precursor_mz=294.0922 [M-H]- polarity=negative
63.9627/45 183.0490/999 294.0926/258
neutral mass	295.0991
candidate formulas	C13H17N3O3S (+1.4 ppm), C13H15ClFN5 (-1.8 ppm), C13H20ClF2NS (+7.4 ppm), C13H17F4NS (-7.8 ppm); 35 CHNOPSFCl formulas within 10 ppm
formula	C13H17N3O3S
smiles	CCn1c(O)nnc1S(=O)(=O)CCCc1ccccc1
instrument	Bruker timsTOF Pro 2
collision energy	stepped 20/40/60 eV
ccs	168.4
